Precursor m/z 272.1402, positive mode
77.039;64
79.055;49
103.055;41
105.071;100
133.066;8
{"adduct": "[M+H]+", "candidate_formulas": "C15H17N3O2 (+3.1 ppm), C14H22ClNO2 (-3.6 ppm), C9H19F2N3O4 (-5.3 ppm); 18 CHNOPSFCl formulas within 10 ppm", "formula": "C15H17N3O2", "fragments": "133.066 C9H9O+; 105.071 C8H9+; 103.055 C8H7+; 77.039 C6H5+", "groups": "amide, benzene ring, pyrimidine", "smiles": "Cc1cc(=O)[nH]c(CNC(=O)c2c(C)cccc2C)n1", "instrument": "Bruker timsTOF Pro 2", "collision_energy": "60 eV"}
